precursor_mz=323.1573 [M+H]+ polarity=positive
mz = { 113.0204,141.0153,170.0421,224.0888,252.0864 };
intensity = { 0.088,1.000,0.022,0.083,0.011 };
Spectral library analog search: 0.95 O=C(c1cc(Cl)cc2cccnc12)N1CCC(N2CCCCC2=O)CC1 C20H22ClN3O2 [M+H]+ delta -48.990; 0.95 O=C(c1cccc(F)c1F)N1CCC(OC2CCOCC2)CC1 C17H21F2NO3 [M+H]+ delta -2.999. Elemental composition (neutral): C17H20F2N2O2. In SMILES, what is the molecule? O=C(NCC1CC1)C1CCCN(C(=O)c2cc(F)cc(F)c2)C1. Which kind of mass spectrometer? Bruker timsTOF Pro 2. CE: 40 eV.
